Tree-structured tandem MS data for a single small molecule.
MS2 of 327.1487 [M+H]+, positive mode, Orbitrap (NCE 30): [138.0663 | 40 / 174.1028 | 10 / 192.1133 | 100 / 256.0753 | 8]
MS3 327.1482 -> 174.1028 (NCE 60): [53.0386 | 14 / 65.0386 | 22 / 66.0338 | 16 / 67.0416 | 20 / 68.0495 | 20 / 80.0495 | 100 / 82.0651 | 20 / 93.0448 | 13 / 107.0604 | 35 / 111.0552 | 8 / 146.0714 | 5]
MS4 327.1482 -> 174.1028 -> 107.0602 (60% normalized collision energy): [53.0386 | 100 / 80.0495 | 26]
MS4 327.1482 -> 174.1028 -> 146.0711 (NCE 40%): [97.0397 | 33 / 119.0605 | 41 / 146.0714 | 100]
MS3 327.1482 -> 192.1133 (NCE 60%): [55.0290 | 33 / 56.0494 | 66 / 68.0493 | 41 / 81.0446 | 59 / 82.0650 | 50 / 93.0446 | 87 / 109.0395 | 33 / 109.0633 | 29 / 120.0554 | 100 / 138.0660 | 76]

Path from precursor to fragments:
C14H23N4O3S+ -(C4H11NO3S)-> C10H12N3+ -(C2H4)-> C8H8N3+
C14H23N4O3S+ -(C4H9NO2S)-> C10H14N3O+
What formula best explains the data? C14H22N4O3S. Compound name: {2-[4-(pyrrolidine-1-sulfonyl)piperidin-1-yl]pyrimidin-4-yl}methanol. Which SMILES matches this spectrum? O=S(=O)(C1CCN(c2nccc(CO)n2)CC1)N1CCCC1.
